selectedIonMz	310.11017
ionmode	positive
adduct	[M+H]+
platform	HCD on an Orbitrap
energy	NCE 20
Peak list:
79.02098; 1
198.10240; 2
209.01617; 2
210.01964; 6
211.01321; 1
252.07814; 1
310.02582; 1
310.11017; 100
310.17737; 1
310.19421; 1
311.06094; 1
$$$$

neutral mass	309.1033
precursor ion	C18H17ClN3+
formula	C18H16ClN3
rdbe	12
groups	aniline nitrogen; benzene ring; pyrazole; aryl chloride
smiles	Cc1cc2n(n1)C(c1ccc(Cl)cc1)Nc1c(C)cccc1-2
